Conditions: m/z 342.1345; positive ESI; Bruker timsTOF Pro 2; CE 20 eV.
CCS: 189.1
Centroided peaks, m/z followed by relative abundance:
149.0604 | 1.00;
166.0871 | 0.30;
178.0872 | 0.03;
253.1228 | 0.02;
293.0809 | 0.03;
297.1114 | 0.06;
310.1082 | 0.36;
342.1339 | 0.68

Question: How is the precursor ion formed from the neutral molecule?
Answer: [M+H]+
Question: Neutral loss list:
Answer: CH4O (methanol) to 310.1082; CH3NO (formamide (or NH3 + CO)) to 297.1114
Question: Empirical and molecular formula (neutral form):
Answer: C19H19NO5
Question: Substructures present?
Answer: ester, amide, methoxy, benzene ring
Question: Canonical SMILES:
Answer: COC(=O)c1ccc(CNC(=O)Cc2ccc3c(c2)OCCO3)cc1
Question: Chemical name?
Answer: methyl 4-{[2-(2,3-dihydro-1,4-benzodioxin-6-yl)acetamido]methyl}benzoate
